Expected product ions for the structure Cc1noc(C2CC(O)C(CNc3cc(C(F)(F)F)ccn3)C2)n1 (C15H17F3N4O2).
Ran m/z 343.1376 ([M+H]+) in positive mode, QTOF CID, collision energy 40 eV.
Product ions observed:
175.048 100
107.050 37
79.055 34
163.048 26
163.087 21
77.039 16
146.021 14
239.079 6
267.074 6
241.095 5
173.033 4
201.064 3
94.066 3
105.034 3
148.037 2
